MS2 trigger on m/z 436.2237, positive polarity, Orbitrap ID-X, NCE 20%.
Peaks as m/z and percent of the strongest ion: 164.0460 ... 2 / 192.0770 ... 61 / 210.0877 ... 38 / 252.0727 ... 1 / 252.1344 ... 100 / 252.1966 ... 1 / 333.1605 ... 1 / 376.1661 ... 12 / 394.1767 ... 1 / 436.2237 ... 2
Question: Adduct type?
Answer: [M+H]+
Question: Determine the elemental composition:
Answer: C25H29N3O4
Question: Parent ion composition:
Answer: C25H30N3O4+
Question: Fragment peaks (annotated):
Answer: 376.1661 C22H22N3O3+, 252.1344 C12H18N3O3+, 210.0877 C9H12N3O3+, 192.0770 C9H10N3O2+
Question: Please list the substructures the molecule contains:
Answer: lactam; urea; benzene ring
Question: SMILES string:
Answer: N1C(=O)NC2=C(C(=O)N(CCCOC(C)C)C2)C1c1ccc(OCc2ccccc2)cc1
